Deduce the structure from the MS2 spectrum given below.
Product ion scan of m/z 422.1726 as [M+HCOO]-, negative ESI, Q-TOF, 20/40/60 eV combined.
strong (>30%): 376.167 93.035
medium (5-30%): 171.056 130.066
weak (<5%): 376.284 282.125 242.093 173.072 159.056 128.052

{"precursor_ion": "C23H24N3O5-", "formula": "C22H23N3O3", "rdbe": "13", "smiles": "NC(=O)c1cn(CC(=O)NC2CC(COc3ccccc3)C2)c2ccccc12"}
